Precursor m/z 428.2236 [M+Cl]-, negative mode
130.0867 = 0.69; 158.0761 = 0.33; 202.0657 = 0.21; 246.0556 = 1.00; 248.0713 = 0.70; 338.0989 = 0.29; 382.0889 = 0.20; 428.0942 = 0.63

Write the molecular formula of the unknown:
C23H31N5O
Annotation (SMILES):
c1c(C)nc(C)nc1N1CCC(NC(=O)NC2CCCc3ccc(C)cc32)CC1
MS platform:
Orbitrap ID-X
Which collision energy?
merged NCE 15/20/30/60
